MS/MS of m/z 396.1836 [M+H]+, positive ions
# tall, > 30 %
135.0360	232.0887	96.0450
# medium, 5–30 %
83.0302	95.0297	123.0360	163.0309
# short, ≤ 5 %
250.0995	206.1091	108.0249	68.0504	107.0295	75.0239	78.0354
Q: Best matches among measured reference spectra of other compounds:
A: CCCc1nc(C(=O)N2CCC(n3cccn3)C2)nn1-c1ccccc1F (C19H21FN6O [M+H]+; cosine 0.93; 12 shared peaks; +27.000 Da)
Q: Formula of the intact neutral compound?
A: C21H22FN5O2
Q: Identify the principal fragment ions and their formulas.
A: 232.0887 C12H11FN3O+, 95.0297 C6H4F+
Q: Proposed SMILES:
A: CCCc1nc(C(=O)N2CCC(Oc3cccnc3)C2)nn1-c1ccccc1F
Q: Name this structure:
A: 3-({1-[1-(2-fluorophenyl)-5-propyl-1H-1,2,4-triazole-3-carbonyl]pyrrolidin-3-yl}oxy)pyridine
Q: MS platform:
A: Bruker timsTOF Pro 2
Q: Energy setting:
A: 60 eV
Q: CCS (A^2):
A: 194.3
